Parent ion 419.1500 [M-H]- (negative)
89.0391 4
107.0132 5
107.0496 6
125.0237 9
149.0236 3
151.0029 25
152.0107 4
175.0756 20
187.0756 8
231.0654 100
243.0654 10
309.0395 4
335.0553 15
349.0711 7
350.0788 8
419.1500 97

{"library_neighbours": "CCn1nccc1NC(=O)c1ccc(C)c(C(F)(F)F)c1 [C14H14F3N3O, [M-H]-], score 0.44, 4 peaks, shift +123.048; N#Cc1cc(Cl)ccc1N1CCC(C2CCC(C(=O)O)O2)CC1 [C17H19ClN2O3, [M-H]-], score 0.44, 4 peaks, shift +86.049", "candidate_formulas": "C25H24O6 (0.0 ppm), C21H20F4N4O (-0.1 ppm), C13H22ClF5N8 (-0.8 ppm), C17H32Cl2F2N2OS (-1.8 ppm), C26H28OS2 (-2.1 ppm); 92 CHNOPSFCl formulas within 5 ppm", "formula": "C25H24O6", "fragments": "335.0553 C19H11O6-, 243.0654 C14H11O4-, 231.0654 C13H11O4-, 175.0756 C11H11O2-, 151.0029 C7H3O4-", "class": "Phenylpropanoids and polyketides / Flavonoids", "np_class": "Shikimates and Phenylpropanoids > Flavonoids > Flavones", "groups": "phenol; benzene ring; prenyl", "smiles": "CC(C)=CCc1c(-c2ccc(O)c3c2OC(C)(C)C=C3)oc2cc(O)cc(O)c2c1=O", "name": "Kuwanon A", "reported_from": "Morus alba, Morus lhou", "instrument": "Orbitrap ID-X", "collision_energy": "merged NCE 20/45/60"}
